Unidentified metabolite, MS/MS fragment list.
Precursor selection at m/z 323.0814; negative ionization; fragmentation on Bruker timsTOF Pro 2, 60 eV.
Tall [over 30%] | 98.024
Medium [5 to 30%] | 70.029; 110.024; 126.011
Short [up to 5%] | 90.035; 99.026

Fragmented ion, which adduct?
[M-H]-
From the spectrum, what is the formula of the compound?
C15H17ClN2O4
What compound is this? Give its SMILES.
CC(CNC(=O)C1CC(=O)N(c2ccccc2Cl)C1)C(=O)O
Identity:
3-{[1-(2-chlorophenyl)-5-oxopyrrolidin-3-yl]formamido}-2-methylpropanoic acid
